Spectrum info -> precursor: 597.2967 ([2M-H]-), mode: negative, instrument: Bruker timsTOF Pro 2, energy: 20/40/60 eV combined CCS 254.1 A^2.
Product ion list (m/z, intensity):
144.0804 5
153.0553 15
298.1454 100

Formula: C18H21NO3
Fragments: 298.1454 C18H20NO3-, 153.0553 C8H9O3-, 144.0804 C10H10N-
Groups: carboxylic acid; amide; benzene ring
Name: (1r,4r)-4-({1',2'-dihydrospiro[cyclopropane-1,3'-indol]-1'-yl}carbonyl)cyclohexane-1-carboxylic acid
Smiles: O=C(O)C1CCC(C(=O)N2CC3(CC3)c3ccccc32)CC1
